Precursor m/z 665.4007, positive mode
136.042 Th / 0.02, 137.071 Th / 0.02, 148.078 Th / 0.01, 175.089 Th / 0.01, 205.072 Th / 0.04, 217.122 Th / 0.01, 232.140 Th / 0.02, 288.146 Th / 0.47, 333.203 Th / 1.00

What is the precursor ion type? [2M+H]+. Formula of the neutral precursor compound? C16H24N6O2. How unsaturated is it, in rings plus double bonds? 8. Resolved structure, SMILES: Cc1cc(Cn2nnc(C(=O)NCC(C3CC3)N(C)C)c2C)on1. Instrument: Bruker timsTOF Pro 2. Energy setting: 40 eV. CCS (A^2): 250.9.
